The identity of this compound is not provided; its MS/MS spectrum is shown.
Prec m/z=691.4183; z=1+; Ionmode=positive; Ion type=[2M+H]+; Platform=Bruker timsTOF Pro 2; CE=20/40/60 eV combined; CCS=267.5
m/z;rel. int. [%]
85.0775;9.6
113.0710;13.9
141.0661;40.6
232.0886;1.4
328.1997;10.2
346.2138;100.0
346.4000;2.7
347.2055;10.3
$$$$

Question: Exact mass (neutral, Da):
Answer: 345.2052
Question: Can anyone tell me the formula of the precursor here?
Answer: C38H55N6O6+
Question: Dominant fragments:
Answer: 346.2138 C19H28N3O3+, 141.0661 C6H9N2O2+, 113.0710 C5H9N2O+, 85.0775 C4H9N2+
Question: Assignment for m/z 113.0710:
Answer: C5H9N2O+
Question: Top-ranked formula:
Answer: C19H27N3O3
Question: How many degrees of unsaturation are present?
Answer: 8
Question: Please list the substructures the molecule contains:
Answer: amide; lactam; secondary amine; benzene ring; piperazine; morpholine
Question: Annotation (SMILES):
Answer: C1NCCN(CC(=O)N2CC(c3cc(C)ccc3C)OCC2C)C1=O
